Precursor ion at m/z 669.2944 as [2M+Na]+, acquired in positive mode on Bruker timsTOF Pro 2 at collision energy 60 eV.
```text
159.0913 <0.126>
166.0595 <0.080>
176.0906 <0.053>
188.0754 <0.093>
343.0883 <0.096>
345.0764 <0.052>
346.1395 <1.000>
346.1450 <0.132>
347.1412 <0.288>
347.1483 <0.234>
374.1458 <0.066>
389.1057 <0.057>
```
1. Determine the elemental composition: C20H21NO3
2. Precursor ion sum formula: C40H42N2NaO6+
3. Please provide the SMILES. c12ccccc1oc(C(C)NC(=O)Cc1cccc(OC)c1)c2C
